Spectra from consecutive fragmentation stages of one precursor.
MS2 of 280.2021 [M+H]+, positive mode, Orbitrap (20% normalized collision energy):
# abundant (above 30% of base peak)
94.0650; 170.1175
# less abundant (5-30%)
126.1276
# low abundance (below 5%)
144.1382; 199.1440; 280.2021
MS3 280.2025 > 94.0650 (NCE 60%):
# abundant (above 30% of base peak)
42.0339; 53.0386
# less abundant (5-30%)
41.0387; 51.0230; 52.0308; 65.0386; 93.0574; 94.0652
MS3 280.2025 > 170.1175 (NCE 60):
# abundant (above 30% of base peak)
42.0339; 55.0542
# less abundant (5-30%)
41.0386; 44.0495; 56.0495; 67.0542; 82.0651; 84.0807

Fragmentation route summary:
C15H26N3O2+ -(C9H18N2O2)-> C6H8N+
C15H26N3O2+ -(C6H10N2)-> C9H16NO2+
{"formula": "C15H25N3O2", "smiles": "CCC1(CO)CCN(C(=O)NCc2cccn2C)CC1"}
